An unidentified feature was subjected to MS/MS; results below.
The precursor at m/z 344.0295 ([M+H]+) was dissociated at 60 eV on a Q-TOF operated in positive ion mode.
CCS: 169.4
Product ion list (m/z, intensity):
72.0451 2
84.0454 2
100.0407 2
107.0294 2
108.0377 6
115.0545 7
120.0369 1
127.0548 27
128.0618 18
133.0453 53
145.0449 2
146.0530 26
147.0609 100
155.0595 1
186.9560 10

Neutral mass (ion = [M+H]+): 344.0295 - 1.0073 = 343.0222 Da.
Elemental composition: C14H15BrFNO3, +0.8 ppm, RDBE 7.
Candidate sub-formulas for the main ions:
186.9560 C7H5BrF+, loss of C7H11NO3
147.0609 C10H8F+, loss of C4H8BrNO3
146.0530 C10H7F+, loss of C4H9BrNO3
133.0453 C9H6F+, loss of C5H10BrNO3
128.0618 C10H8+, loss of C4H8BrFNO3
115.0545 C9H7+, loss of C5H9BrFNO3
108.0377 C7H5F+, loss of C7H11BrNO3
Possible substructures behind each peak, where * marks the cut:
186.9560 *C(*)c1cc(F)cc(Br)c1
The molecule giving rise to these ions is O=C(O)CCC(=O)N1CCCC1c1cc(F)cc(Br)c1 (C14H15BrFNO3).
